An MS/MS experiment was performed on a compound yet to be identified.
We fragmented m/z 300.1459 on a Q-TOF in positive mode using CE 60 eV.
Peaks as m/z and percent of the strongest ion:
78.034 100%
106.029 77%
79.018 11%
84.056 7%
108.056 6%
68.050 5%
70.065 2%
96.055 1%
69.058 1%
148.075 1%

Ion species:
[M+H]+
MolecularFormula:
C15H17N5O2
Structure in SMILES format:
CC(=O)Nc1ccn(C2CCN(Cc3ccc(C#N)o3)C2)n1
